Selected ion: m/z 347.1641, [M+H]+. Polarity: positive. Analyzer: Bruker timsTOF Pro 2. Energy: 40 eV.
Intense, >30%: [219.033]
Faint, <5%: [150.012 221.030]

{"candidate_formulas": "C14H24FN4O3P (-0.5 ppm), C13H20F2N6O3 (+0.9 ppm), C11H22F4N6S (+1.6 ppm), C18H23ClN4O (+2.3 ppm); 63 CHNOPSFCl formulas within 10 ppm", "formula": "C18H23ClN4O", "fragments": "219.033 C11H8ClN2O+", "smiles": "Cc1nn(-c2ccc(Cl)cc2)cc1C(=O)N1CCCC(C(C)N)C1"}
